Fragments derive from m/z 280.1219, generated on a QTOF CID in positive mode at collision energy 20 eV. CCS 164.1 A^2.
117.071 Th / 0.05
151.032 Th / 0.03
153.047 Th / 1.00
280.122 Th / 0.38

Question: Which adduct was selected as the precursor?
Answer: [M+H]+
Question: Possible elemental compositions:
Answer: C14H18ClN3O (+2.8 ppm), C12H23ClNO2P (-3.1 ppm), C13H18N3O2P (+3.4 ppm), C12H14FN5O2 (+5.3 ppm); 23 CHNOPSFCl formulas within 10 ppm
Question: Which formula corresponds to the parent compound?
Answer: C14H18ClN3O
Question: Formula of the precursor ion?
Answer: C14H19ClN3O+
Question: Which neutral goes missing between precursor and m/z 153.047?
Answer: C5H9N3O
Question: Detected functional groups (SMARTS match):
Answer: benzene ring, aryl chloride
Question: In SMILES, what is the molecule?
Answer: CCCc1nnc(NCc2c(Cl)cccc2CC)o1
